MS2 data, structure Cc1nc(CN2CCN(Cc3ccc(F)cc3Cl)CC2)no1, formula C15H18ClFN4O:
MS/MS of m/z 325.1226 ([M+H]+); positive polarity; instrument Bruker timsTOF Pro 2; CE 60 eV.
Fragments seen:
up to 5% at m/z 83.0291 / 97.0766 [C5H9N2+] / 98.0839 [C5H10N2+] / 116.9911 / 162.0721 [C10H9FN+].
5 to 30% at m/z 107.0300 [C7H4F+] / 108.0376 [C7H5F+].
over 30% at m/z 143.0066 [C7H5ClF+].
Ion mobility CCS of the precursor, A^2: 173.6
